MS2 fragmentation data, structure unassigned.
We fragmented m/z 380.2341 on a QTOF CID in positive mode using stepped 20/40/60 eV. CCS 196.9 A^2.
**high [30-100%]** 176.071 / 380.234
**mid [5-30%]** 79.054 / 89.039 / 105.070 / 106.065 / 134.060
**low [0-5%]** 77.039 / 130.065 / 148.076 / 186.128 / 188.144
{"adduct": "[M+H]+", "neutral_mass": "379.2260", "formula": "C23H29N3O2", "smiles": "O=C(C)NCc1ccc(C(=O)NCC2CCN(CCc3ccccc3)C2)cc1"}
